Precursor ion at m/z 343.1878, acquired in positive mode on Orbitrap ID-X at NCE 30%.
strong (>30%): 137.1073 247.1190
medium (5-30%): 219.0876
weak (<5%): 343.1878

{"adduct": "[M+H]+", "formula": "C17H22N6O2", "groups": "carboxylic acid; pyridine; imidazole; pyrazole", "smiles": "n1cc(C(=O)O)cc2nc(NCCCn3nc(C)cc3C)n(CC)c12", "name": "2-{[3-(3,5-dimethyl-1H-pyrazol-1-yl)propyl]amino}-3-ethyl-3H-imidazo[4,5-b]pyridine-6-carboxylic acid"}
